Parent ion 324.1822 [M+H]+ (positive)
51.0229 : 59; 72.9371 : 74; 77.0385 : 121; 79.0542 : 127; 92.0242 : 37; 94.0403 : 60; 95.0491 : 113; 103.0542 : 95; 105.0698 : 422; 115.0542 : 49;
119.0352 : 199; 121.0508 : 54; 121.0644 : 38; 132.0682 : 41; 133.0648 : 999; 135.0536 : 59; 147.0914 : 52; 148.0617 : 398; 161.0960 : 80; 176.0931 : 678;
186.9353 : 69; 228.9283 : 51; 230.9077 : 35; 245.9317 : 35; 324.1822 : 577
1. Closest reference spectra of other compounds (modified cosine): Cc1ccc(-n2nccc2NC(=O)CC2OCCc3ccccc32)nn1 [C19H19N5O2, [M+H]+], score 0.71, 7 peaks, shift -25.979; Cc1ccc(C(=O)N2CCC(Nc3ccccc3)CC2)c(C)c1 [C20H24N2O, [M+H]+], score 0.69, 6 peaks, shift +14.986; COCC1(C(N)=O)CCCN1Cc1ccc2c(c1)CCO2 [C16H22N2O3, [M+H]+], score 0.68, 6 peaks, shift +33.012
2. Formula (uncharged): C18H21N5O
3. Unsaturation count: 11
4. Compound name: 6-ethoxy-2-(9-ethyl-9H-purin-6-yl)-1,2,3,4-tetrahydroisoquinoline
5. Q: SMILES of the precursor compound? CCOc1ccc2c(c1)CCN(c1ncnc3c1ncn3CC)C2
6. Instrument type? Orbitrap ID-X, MSn scans merged into one pseudo-MS2
7. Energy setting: NCE 20/40/45/60 merged
